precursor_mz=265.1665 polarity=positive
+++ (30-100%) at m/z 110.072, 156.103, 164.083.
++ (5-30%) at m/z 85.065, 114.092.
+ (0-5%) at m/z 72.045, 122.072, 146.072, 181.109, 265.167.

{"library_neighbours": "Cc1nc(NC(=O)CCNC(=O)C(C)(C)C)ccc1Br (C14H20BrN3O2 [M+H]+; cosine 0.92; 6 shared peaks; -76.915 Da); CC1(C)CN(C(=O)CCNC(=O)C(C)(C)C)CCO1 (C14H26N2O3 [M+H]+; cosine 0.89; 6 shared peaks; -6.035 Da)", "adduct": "[M+H]+", "formula": "C13H20N4O2", "fragments": "164.083 C8H10N3O+, 156.103 C8H14NO2+, 114.092 C6H12NO+, 110.072 C5H8N3+, 85.065 C5H9O+", "smiles": "Cc1ccnc(NC(=O)CCNC(=O)CC(C)C)n1", "name": "3-methyl-N-{2-[(4-methylpyrimidin-2-yl)carbamoyl]ethyl}butanamide", "instrument": "Bruker timsTOF Pro 2", "collision_energy": "20 eV", "ccs": "164.1"}
